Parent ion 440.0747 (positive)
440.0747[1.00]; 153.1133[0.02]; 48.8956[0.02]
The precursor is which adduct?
[M+H]+
Candidate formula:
C17H22BrN5O2S
Write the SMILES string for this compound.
Cc1cc(N(C)C)nc(N2CCN(S(=O)(=O)c3ccc(Br)cc3)CC2)n1
Instrument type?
Orbitrap ID-X
CE:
NCE 20%
